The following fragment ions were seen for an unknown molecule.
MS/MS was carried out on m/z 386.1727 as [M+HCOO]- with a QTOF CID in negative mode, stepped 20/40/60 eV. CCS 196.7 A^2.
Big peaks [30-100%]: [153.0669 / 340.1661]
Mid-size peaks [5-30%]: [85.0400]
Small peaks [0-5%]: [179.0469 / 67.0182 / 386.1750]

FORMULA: C19H23N3O3
SMILES: O=C(NCCNC(=O)c1ccco1)NC(c1ccccc1)C1CCC1
